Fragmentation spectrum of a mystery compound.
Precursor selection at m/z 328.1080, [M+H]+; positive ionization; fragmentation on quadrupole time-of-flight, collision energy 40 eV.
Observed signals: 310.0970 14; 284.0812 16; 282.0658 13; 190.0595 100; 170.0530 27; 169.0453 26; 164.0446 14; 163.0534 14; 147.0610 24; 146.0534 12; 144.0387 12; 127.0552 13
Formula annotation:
C15H13F4N3O
Structural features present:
benzene ring, morpholine, pyrimidine, trifluoromethyl, aryl fluoride
Annotation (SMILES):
C1COC(c2ccc(F)cc2)CN1c1nccc(C(F)(F)F)n1
Compound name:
2-(4-fluorophenyl)-4-[4-(trifluoromethyl)pyrimidin-2-yl]morpholine
